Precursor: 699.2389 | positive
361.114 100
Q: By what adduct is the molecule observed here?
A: [2M+Na]+
Q: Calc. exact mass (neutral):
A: 338.1242
Q: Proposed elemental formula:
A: C17H17F3N2O2
Q: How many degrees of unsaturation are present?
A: 9
Q: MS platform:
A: Bruker timsTOF Pro 2
Q: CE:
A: 20/40/60 eV combined
Q: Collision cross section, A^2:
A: 264.9
